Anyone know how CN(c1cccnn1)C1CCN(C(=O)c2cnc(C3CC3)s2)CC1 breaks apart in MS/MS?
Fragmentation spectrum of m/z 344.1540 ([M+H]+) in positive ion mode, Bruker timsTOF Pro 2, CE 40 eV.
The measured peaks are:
**LARGE (above 30% of base peak)** 124.022, 152.017
**MEDIUM (5-30%)** 110.072
**SMALL (below 5%)** 97.011, 122.071, 193.145, 219.125
